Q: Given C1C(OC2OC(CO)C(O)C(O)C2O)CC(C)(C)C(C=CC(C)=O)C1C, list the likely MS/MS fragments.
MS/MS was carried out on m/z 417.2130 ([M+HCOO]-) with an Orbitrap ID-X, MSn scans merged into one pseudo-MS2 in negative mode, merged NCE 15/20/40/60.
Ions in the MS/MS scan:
(44.998 100) CHO2-; (71.014 2) C3H3O2-; (101.024 3) C4H5O3-; (161.046 4) C6H9O5-; (371.206 5) C19H31O7-; (417.211 30)
